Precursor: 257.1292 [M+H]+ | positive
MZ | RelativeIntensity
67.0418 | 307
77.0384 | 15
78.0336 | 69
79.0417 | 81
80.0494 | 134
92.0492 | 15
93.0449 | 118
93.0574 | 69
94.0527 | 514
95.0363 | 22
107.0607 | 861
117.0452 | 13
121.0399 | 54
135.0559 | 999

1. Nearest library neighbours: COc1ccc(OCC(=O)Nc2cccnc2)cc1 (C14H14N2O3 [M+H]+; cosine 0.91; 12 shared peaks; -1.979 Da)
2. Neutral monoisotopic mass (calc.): 256.1212
3. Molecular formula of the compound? C15H16N2O2
4. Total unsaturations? 9
5. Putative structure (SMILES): Cc1ccc(OCC(=O)Nc2cccnc2)c(C)c1
6. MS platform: Bruker timsTOF Pro 2
7. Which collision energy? 60 eV
8. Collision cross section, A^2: 167.6
